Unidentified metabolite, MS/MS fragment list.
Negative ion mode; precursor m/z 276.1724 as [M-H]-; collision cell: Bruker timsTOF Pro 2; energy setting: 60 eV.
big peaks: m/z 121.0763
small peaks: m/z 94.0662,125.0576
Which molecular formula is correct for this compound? C15H23N3O2. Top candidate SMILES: Cc1ccc(NC(=O)C(CN)C2CCOCC2)c(C)n1. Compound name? 3-amino-N-(2,6-dimethylpyridin-3-yl)-2-(oxan-4-yl)propanamide.
